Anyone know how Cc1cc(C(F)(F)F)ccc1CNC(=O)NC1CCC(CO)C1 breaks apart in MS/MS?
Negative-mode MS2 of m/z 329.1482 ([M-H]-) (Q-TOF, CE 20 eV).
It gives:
112.077	4
140.071	24
168.063	27
186.053	24
188.068	10
214.048	100
309.143	20
329.149	69
Ion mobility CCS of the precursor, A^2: 178.0
